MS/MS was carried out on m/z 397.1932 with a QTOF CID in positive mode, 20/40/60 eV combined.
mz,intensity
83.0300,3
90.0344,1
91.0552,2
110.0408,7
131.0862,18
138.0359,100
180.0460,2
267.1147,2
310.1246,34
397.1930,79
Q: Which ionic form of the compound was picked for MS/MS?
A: [M+H]+
Q: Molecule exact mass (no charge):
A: 396.1849
Q: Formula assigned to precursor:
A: C23H26FN2O3+
Q: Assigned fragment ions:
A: 310.1246 C19H17FNO2+; 138.0359 C7H5FNO+; 110.0408 C6H5FN+
Q: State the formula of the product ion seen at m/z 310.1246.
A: C19H17FNO2+
Q: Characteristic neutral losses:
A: C4H9NO (morpholine) to 310.1246
Q: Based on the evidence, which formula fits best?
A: C23H25FN2O3
Q: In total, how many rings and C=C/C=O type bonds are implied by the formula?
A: 12
Q: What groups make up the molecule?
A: amide, benzene ring, morpholine, aryl fluoride
Q: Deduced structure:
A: O=C(CC1CCCc2ccccc21)Nc1ccc(C(=O)N2CCOCC2)c(F)c1
